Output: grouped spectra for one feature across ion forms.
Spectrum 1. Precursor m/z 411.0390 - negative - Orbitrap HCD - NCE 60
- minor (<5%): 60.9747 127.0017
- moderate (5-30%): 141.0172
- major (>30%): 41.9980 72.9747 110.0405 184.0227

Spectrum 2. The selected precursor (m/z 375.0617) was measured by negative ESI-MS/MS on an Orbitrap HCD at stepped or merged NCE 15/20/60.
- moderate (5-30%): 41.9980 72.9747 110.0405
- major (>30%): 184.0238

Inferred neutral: 376.0696 from 411.0390 as [M+Cl]-; 376.0690 from 375.0617 as [M-H]-
Formula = C18H14F2N2O3S
Fragments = from the [M-H]- precursor, 184.0238 C8H7FNOS-, 110.0405 C6H5FN-, 72.9747 C2HOS-, 41.9980 CNO-
Smiles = O=C(CSC1CC(=O)N(c2ccc(F)cc2)C1=O)Nc1cccc(F)c1
